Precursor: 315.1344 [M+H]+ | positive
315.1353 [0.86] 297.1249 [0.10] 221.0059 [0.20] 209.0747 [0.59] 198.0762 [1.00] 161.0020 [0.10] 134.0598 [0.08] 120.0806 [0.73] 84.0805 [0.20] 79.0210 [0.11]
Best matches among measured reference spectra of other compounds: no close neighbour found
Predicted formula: C17H18N2O4
For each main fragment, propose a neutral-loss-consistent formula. 297.1249 C17H17N2O3+, 134.0598 C8H8NO+, 120.0806 C8H10N+
Characteristic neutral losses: H2O (water) to 297.1249
What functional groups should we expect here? amide; benzene ring
Compound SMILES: O=C(Nc1ccc2c(c1)COC2)c1coc(C2CCOCC2)n1
MS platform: Orbitrap ID-X
CE: NCE 20%
